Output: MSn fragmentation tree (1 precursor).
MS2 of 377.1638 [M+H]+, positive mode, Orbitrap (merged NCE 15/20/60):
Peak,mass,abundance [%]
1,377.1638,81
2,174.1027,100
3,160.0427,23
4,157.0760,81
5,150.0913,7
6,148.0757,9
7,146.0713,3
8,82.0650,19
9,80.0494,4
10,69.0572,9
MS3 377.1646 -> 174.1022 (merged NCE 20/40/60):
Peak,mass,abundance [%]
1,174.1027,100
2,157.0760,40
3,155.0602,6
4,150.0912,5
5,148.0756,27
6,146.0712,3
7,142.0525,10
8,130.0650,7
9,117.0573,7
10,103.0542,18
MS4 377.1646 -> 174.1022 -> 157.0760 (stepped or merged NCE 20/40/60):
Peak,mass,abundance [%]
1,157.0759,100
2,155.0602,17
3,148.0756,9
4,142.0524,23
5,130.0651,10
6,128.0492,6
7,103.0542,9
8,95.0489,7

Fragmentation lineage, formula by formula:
C18H25N4O3S+ -(C8H13NO3S)-> C10H12N3+ -(H3N)-> C10H9N2+
formula: C18H24N4O3S
smiles: CS(=O)(=O)N1CCC(Cc2nc(-c3nccc4c3CCCC4)no2)CC1
